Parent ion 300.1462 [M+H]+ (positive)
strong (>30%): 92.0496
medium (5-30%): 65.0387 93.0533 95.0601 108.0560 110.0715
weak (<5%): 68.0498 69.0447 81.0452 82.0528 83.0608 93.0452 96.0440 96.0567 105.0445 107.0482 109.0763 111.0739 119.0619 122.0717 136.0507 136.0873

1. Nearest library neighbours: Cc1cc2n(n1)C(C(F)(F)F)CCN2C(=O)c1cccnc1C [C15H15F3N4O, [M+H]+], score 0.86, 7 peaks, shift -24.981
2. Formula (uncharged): C15H17N5O2
3. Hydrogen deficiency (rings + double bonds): 10
4. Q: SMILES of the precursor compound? Cc1cccc(C(=O)NC2CCN(c3cnn(C)c3)C2=O)n1
5. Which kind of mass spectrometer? Bruker timsTOF Pro 2
6. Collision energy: 60 eV
7. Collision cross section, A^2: 171.6
